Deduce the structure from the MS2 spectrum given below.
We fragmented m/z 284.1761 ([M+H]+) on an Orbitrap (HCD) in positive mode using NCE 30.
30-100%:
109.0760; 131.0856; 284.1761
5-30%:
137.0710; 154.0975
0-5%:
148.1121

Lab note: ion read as [M+H]+, so M = 284.1761 - 1.0073 = 283.1688 Da.
Filtering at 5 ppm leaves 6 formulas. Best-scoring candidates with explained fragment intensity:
C9H23ClFN7 +0.3 ppm, 62%
C17H21N3O +1.3 ppm, 100%
C14H22FN3O2 -2.8 ppm, 100%
Result: C17H21N3O (+1.3 ppm, RDBE 9). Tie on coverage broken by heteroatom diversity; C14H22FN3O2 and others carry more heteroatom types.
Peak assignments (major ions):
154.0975 C7H12N3O+, loss of C10H10
137.0710 C7H9N2O+, loss of C10H13N
131.0856 C10H11+, loss of C7H11N3O
109.0760 C6H9N2+, loss of C11H13NO
With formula C17H21N3O, the structure that explains the spectrum is Cc1ccc2c(c1)CCC2NC(=O)Cc1c(C)n[nH]c1C.
